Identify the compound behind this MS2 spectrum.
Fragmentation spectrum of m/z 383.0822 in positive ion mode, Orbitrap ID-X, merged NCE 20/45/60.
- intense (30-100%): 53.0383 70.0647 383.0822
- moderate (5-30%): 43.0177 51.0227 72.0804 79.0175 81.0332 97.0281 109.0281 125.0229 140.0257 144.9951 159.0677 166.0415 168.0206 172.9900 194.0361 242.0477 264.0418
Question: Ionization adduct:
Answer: [M+H]+
Question: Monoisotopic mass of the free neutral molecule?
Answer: 382.0754
Question: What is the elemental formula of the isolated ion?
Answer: C17H20ClN2O4S+
Question: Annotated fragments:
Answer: 72.0804 C4H10N+; 70.0647 C4H8N+; 53.0383 C4H5+
Question: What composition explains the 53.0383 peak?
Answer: C4H5+
Question: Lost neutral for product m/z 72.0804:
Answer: C13H10ClNO4S
Question: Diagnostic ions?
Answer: 70.0647 = pyrrolinium (proline/pyrrolidine immonium)
Question: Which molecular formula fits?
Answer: C17H19ClN2O4S
Question: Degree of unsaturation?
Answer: 9
Question: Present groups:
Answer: amide; sulfonamide; benzene ring; pyrrolidine; furan; aryl chloride
Question: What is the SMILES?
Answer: Cc1ccc(Cl)cc1NC(=O)c1cc(S(=O)(=O)N2CCCC2)c(C)o1
